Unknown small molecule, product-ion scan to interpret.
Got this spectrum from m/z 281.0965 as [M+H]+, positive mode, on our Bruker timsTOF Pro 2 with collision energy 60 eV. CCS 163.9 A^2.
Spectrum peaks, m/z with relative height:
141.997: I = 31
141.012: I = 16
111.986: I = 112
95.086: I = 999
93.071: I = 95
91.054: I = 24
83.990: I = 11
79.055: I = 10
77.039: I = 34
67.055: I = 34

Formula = C13H16N2O3S
Smiles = C(=O)(O)c1csc(CNC(=O)C2CC3CCC2C3)n1
